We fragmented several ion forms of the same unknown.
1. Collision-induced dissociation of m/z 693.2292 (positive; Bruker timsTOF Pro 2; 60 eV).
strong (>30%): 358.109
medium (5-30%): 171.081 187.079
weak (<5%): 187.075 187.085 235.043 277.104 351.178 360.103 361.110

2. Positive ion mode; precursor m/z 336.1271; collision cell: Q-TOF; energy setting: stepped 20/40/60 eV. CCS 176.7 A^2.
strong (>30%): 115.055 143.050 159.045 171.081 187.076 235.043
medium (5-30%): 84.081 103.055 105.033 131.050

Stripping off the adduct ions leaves 335.1200 from 693.2292 as [2M+Na]+; 335.1198 from 336.1271 as [M+H]+.
Give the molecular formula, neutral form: C17H21NO4S. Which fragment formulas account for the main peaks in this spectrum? from the [M+H]+ precursor, 235.043 C12H11O3S+, 171.081 C12H11O+, 143.050 C10H7O+, 115.055 C9H7+, 84.081 C5H10N+. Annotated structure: CCOc1ccc(S(=O)(=O)NCC2CCCO2)c2ccccc12.
